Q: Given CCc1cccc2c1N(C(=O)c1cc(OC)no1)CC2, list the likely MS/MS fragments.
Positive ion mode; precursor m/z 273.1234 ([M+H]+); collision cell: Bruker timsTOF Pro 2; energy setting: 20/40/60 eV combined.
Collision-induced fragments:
m/z 91.055, 8 (C7H7+); 117.059, 13 (C8H7N+); 118.066, 23 (C8H8N+); 126.020, 9 (C5H4NO3+); 128.051, 22 (C9H6N+); 132.082, 15 (C9H10N+); 146.062, 13 (C9H8NO+); 146.098, 16 (C10H12N+); 147.105, 16 (C10H13N+); 161.084, 8 (C10H11NO+); 245.093, 8 (C13H13N2O3+); 273.124, 100 (C15H17N2O3+)
